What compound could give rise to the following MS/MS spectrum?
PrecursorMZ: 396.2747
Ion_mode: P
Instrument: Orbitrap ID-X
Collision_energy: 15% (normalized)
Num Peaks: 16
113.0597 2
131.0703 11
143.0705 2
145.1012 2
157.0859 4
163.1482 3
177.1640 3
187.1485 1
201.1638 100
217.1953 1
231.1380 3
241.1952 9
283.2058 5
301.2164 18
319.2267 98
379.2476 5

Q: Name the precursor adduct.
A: [M+NH4]+
Q: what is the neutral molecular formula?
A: C22H34O5
Q: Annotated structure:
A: CC(=O)OCC1=CCC2C(C)(C)CCCC2(C)C12CCC(C)(CC(=O)O)O2
Q: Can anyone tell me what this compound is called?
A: 17-Acetoxygrindelic acid
